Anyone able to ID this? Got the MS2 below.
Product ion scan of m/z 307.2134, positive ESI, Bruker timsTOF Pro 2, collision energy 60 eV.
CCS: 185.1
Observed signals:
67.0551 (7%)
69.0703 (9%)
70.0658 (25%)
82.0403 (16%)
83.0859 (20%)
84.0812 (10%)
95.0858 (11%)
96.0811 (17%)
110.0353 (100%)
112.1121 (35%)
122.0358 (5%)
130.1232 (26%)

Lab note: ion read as [M+H]+, so M = 307.2134 - 1.0073 = 306.2061 Da.
How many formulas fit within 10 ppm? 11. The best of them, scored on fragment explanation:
C16H26N4O2 +1.8 ppm, 100%
C14H31N2O3P -3.6 ppm, 100%
C11H27ClN8 +4.6 ppm, 94%
C14H25F3N4 +9.8 ppm, 98%
Tied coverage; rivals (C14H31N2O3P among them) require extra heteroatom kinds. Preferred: C16H26N4O2, +1.8 ppm, RDBE 6.
Fragment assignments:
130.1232 C7H16NO+, loss of C9H11N3O
112.1121 C7H14N+, loss of C9H13N3O2
110.0353 C4H4N3O+, loss of C12H23NO
96.0811 C6H10N+, loss of C10H17N3O2
83.0859 C6H11+, loss of C10H16N4O2
82.0403 C3H4N3+, loss of C13H23NO2
70.0658 C4H8N+, loss of C12H19N3O2
Assigned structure n1(C(C)C2CC2)cc(NC(=O)N2CCC(C)(CO)CC2)cn1; molecular formula C16H26N4O2.
